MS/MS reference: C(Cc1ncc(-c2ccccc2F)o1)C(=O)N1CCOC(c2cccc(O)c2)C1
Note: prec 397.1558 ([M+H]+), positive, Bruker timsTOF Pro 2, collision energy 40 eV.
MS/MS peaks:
LOW ABUNDANCE (up to 5%): m/z 135.062; 180.103; 216.103
LESS ABUNDANT (5 to 30%): m/z 121.045; 190.067
ABUNDANT (over 30%): m/z 176.051; 218.062
Collision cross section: 198.6
